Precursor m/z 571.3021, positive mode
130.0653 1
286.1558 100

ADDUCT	[2M+H]+
NEUTRAL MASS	285.1477
FORMULA	C16H19N3O2
FRAGMENTS	286.1558 C16H20N3O2+
SMILES	c1cc(C2CCCN2C(=O)Cc2c(C)noc2C)ccn1
INSTRUMENT	Bruker timsTOF Pro 2
COLLISION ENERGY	20/40/60 eV combined
CCS	229.3
